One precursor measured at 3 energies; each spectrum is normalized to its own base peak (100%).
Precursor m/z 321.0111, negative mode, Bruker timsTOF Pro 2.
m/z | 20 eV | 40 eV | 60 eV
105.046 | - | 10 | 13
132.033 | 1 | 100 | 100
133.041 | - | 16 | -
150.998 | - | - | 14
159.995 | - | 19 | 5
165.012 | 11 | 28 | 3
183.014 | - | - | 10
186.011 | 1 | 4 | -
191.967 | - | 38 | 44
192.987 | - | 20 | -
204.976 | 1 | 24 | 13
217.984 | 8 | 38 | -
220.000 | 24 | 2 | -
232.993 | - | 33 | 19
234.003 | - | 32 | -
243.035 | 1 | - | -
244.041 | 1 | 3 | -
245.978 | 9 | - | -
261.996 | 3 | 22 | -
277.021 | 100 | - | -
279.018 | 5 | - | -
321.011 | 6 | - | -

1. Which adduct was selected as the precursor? [M-H]-
2. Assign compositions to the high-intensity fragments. 277.021 C13H10ClN2OS-; 261.996 C12H7ClN2OS-; 232.993 C11H6ClN2S-; 220.000 C11H7ClNS-; 217.984 C11H5ClNS-; 165.012 C7H5N2OS-; 150.998 C6H3N2OS-
3. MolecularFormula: C14H11ClN2O3S
4. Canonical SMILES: c1cc(C=Cc2ncc(C(=O)NC)s2)c(Cl)cc1C(=O)O
